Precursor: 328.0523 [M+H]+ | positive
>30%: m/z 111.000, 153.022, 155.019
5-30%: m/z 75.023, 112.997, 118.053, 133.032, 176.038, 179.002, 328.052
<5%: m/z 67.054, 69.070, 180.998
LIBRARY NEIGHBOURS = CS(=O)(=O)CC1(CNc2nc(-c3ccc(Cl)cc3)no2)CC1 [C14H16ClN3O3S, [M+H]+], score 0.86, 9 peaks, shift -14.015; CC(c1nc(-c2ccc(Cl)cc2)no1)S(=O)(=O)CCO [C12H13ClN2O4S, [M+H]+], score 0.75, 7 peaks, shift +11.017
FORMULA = C13H14ClN3O3S
PRECURSOR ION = C13H15ClN3O3S+
SMILES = O=S1(=O)CCC(CNc2nc(-c3cccc(Cl)c3)no2)C1
INSTRUMENT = Bruker timsTOF Pro 2
COLLISION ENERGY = stepped 20/40/60 eV
CCS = 172.3
